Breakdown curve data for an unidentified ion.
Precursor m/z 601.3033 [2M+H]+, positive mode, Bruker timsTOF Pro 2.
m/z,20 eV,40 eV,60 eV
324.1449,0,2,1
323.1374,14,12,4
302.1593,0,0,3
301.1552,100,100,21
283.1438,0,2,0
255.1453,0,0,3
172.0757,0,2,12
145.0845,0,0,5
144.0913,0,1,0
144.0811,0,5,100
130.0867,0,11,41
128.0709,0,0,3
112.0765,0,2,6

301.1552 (C17H21N2O3+) is most intense at low collision energy but is overtaken by 144.0811 (C10H10N+) at high collision energy.
Q: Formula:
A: C17H20N2O3
Q: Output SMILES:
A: Cc1cccc2[nH]cc(CC(=O)N3CCCC(C(=O)O)C3)c12
Q: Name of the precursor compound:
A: 1-[2-(4-methyl-1H-indol-3-yl)acetyl]piperidine-3-carboxylic acid
